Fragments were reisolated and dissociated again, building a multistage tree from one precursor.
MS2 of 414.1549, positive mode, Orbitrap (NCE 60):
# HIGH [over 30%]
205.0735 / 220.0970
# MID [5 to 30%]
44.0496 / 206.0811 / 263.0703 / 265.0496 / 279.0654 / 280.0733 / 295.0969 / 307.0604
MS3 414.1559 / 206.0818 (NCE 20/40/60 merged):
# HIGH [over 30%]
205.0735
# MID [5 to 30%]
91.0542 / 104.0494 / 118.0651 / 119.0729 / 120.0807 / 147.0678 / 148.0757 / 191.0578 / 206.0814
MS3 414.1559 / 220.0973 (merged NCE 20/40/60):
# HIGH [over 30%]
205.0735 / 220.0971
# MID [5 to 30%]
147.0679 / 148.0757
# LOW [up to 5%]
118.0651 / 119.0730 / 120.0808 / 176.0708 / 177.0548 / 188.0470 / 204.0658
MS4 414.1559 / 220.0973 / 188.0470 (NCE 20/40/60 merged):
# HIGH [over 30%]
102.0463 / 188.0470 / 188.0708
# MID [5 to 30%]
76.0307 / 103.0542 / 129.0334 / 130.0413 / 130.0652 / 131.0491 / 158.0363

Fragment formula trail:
C22H24NO7+, minus C11H12O4 gives C11H12NO3+
C22H24NO7+, minus C10H10O4 gives C12H14NO3+, minus CH6N gives C11H8O3+
1. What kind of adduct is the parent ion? [M+H]+
2. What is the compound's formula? C22H23NO7
3. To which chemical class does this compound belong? Phthalide isoquinolines
4. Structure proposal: COc1ccc2c(c1OC)C(=O)OC2C1c2c(cc3c(c2OC)OCO3)CCN1C
5. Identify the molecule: Gnoscopine
